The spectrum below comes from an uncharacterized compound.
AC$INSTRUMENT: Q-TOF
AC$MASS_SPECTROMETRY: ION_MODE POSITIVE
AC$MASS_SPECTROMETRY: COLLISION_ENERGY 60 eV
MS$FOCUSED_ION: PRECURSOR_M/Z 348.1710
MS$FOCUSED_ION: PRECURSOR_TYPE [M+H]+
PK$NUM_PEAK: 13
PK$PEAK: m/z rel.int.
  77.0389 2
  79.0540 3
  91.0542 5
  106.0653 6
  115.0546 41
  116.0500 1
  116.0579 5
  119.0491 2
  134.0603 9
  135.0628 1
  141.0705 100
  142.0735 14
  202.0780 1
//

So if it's [M+H]+, the molecule itself is 348.1710 - 1.0073 = 347.1637 Da.
Q: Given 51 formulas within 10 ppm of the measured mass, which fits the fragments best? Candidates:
C12H23FN7O2P +0.7 ppm, 99%
C21H21N3O2 +1.0 ppm, 99%
C18H22FN3O3 -2.3 ppm, 99%
C14H18FN9O +5.4 ppm, 96%
Tie-break: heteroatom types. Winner C21H21N3O2 (+1.0 ppm, RDBE 13); runner-up C18H22FN3O3 needs more element kinds.
Which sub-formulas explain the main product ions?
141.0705 C11H9+, loss of C10H13N3O2
134.0603 C8H8NO+, loss of C13H14N2O
106.0653 C7H8N+, loss of C14H14N2O2
91.0542 C7H7+, loss of C14H15N3O2; benzyl/tropylium
Substructure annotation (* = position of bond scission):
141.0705 *Cc1ccc2ccccc2c1
134.0603 *Cc1cccc(C(N)=O)c1
91.0542 *Cc1cccc(*)c1
Formula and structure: C21H21N3O2; c1(CNC(=O)N(C)Cc2cccc(C(N)=O)c2)ccc2ccccc2c1
